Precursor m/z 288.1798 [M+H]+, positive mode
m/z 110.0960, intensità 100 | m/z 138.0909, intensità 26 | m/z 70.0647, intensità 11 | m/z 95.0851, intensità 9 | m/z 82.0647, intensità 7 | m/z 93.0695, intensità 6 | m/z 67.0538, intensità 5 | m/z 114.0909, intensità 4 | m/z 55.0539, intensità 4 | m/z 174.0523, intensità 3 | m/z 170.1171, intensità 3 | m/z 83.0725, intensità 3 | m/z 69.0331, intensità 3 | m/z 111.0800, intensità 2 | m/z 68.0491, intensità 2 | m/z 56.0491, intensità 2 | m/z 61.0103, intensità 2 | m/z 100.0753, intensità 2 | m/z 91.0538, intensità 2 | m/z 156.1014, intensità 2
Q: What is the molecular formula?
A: C14H25NO5
Q: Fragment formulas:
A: 138.0909 C8H12NO+, 110.0960 C7H12N+, 70.0647 C4H8N+
Q: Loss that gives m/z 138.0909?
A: C6H14O4
Q: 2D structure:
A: COC(=O)C(C)C(O)C1CCCN1C(=O)OC(C)(C)C
Q: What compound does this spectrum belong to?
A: N-Boc-dolaproine-methyl
Q: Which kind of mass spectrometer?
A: Orbitrap ID-X
Q: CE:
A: 60% (normalized)
